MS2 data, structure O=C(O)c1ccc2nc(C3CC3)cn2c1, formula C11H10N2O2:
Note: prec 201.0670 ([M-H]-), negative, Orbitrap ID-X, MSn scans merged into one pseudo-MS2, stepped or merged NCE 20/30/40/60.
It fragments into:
 mass/charge           RA
-------------------------
     61.0081         0.06
     65.0143         0.03
     66.0347         0.04
     89.0030         0.14
     90.0347         0.03
    117.0457         0.03
    129.0456         0.05
    155.0612         0.32
    156.0690         0.03
    157.0768         1.00
    201.0669         0.06
